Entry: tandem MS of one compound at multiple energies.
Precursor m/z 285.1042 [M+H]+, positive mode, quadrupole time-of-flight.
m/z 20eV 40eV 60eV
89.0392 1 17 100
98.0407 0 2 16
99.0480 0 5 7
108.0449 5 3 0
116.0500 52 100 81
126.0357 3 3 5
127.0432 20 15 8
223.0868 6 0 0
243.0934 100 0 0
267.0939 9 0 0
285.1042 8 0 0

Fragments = 243.0934 C14H12FN2O+, 127.0432 C6H6FNO+, 116.0500 C8H6N+, 98.0407 C5H5FN+
Formula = C16H13FN2O2
Smiles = C(C)(=O)Nc1ccc(OCc2cccc(C#N)c2)c(F)c1
